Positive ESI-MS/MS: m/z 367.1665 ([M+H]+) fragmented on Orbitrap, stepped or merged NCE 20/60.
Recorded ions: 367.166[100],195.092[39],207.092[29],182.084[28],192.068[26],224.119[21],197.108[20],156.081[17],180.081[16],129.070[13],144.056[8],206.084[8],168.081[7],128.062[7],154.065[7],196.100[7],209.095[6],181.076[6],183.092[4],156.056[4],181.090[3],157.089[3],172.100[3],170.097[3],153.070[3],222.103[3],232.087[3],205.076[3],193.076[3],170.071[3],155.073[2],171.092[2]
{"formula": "C22H18N6", "name": "Rilpivirine", "smiles": "Cc1cc(C=CC#N)cc(C)c1Nc1ccnc(Nc2ccc(C#N)cc2)n1"}
